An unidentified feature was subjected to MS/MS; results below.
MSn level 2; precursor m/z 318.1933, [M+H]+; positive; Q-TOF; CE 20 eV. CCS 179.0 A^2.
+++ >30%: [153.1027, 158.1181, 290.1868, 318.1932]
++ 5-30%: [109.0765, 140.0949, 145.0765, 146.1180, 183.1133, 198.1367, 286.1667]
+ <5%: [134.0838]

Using [M+H]+, the arithmetic 318.1933 - 1.0073 gives 317.1860 Da for M.
Formula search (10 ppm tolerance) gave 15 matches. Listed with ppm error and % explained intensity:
C13H24FN5O3 -0.9 ppm, 70%
C14H28N3O3P -2.5 ppm, 70%
C16H23N5O2 +2.7 ppm, 100%
C15H28ClN3O2 -3.1 ppm, 67%
C13H27N5O2S -8.0 ppm, 70%
C16H23N5O2 accounts for the largest share of fragment intensity and is selected (+2.7 ppm, RDBE 8).
Sub-formulas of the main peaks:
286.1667 C15H20N5O+, loss of methanol (CH4O)
158.1181 C8H16NO2+, loss of C8H8N4
146.1180 C7H16NO2+, loss of C9H8N4
Fragments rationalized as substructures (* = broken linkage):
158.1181 *CN1CC(OC)CC1COC
146.1180 *N1CC(OC)CC1COC
The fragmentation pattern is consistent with COCC1CC(OC)CN1Cc1cn(Cc2cccnc2)nn1, formula C16H23N5O2.
